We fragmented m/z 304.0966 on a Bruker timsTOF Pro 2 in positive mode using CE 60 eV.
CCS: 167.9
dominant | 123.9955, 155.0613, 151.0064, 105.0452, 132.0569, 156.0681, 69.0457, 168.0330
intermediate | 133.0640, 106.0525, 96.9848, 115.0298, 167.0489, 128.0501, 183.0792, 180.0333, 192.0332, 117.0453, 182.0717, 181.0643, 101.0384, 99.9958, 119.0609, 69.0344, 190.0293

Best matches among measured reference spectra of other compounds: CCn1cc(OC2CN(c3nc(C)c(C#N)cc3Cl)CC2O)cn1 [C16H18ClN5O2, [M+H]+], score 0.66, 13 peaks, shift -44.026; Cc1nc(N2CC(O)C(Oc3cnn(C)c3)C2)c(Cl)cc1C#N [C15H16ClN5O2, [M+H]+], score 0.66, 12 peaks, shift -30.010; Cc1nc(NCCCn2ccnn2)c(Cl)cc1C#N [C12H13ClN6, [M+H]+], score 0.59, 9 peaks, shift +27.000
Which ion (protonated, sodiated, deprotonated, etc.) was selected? [M+H]+
Possible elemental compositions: C17H15F2NS (0.0 ppm), C10H23FNO2PS2 (+0.5 ppm), C14H14ClN5O (+2.1 ppm), C9H20ClFN3O3P (-7.1 ppm), C9H11F6N5 (-8.4 ppm); 55 CHNOPSFCl formulas within 10 ppm
Formula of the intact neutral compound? C14H14ClN5O
Fragment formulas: 168.0330 C7H7ClN3+; 151.0064 C7H4ClN2+; 123.9955 C6H3ClN+; 105.0452 C6H5N2+; 69.0457 C3H5N2+
Ring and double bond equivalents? 10
Please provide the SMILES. Cc1nc(NC2CC(O)C2n2cccn2)c(Cl)cc1C#N
